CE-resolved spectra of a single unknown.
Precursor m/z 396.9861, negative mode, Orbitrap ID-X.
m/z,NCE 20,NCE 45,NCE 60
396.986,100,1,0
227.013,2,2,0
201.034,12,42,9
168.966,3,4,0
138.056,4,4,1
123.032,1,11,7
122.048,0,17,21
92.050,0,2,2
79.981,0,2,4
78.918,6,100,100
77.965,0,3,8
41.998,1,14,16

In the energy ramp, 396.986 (C15H14BrN2O4S-) starts as the base peak and 78.918 (Br-) ends as it.
Question: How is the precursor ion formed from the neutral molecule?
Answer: [M-H]-
Question: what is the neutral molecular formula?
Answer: C15H15BrN2O4S
Question: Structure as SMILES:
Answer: COc1ncc(C)cc1S(=O)(=O)NC(=O)Cc1ccc(Br)cc1
